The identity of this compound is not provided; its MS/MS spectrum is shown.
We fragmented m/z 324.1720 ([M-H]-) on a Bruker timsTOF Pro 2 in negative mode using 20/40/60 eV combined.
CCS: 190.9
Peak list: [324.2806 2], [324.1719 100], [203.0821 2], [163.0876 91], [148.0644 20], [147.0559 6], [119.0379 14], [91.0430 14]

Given [M-H]-, one obtains M = 324.1720 + 1.0073 = 325.1793 Da.
10 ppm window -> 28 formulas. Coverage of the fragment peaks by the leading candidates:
C19H23N3O2 +0.8 ppm, 100%
C16H24FN3O3 -2.7 ppm, 100%
C12H20FN9O +5.5 ppm, 100%
C16H27N3O2S -9.6 ppm, 100%
Tie-break: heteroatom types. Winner C19H23N3O2 (+0.8 ppm, RDBE 10); runner-up C16H24FN3O3 needs more element kinds.
Main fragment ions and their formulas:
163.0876 C9H11N2O-, loss of C10H11NO
148.0644 C8H8N2O-, loss of C11H14NO
147.0559 C8H7N2O-, loss of C11H15NO
119.0379 C7H5NO-, loss of C12H17N2O
91.0430 C6H5N-, loss of C13H17N2O2
Possible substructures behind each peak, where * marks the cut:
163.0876 *Nc1ccc(C(=O)N(C)C)cc1
Output: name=4-{2-[(2-ethylphenyl)amino]acetamido}-N,N-dimethylbenzamide; formula=C19H23N3O2; smiles=CCc1ccccc1NCC(=O)Nc1ccc(C(=O)N(C)C)cc1
